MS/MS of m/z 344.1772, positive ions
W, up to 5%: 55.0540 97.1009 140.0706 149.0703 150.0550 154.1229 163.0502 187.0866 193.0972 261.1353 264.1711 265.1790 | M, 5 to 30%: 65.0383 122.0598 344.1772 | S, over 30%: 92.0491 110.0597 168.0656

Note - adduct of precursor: [M+H]+. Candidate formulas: C13H30ClN3O3S (+0.8 ppm), C19H22FN3O2 (+0.9 ppm), C12H22FN9S (-1.1 ppm), C11H26FN5O4S (+2.8 ppm); 22 CHNOPSFCl formulas within 5 ppm. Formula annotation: C19H22FN3O2. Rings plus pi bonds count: 10. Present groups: amide, methoxy, aniline nitrogen, benzene ring, pyridine, piperazine, aryl fluoride. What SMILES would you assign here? COc1cc(C)cnc1C(=O)N1CCN(c2cccc(F)c2)CC1C. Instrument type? Orbitrap ID-X. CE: stepped or merged NCE 20/30/60.
